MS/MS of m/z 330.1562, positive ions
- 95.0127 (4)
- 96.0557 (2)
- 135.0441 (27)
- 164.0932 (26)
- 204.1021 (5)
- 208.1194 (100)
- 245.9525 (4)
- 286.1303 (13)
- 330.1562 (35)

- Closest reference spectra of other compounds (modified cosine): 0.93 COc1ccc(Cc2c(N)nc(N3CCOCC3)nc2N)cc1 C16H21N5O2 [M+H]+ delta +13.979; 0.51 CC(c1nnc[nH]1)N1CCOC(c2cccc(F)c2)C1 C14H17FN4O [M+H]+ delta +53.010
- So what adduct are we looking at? [M+H]+
- Composition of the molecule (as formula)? C16H19N5O3
- What's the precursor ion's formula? C16H20N5O3+
- Write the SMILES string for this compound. Nc1nc(N2CCOCC2)nc(N)c1Cc1ccc2c(c1)OCO2
- MS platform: Orbitrap ID-X
- Collision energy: NCE 45
